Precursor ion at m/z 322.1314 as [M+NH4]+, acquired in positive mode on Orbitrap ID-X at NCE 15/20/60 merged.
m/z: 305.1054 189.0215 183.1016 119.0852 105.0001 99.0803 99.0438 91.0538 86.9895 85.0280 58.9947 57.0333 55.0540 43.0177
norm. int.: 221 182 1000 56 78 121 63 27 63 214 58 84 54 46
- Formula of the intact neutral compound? C13H20O6S
- What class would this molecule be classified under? Lipids and lipid-like molecules > Fatty Acyls > Fatty acids and conjugates
- Deduced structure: CC1CCC(=O)CC(SCC(O)C(=O)O)CCC(=O)O1
- Annotated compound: 2-hydroxy-3-(10-methyl-2,7-dioxooxecan-5-yl)sulfanylpropanoic acid
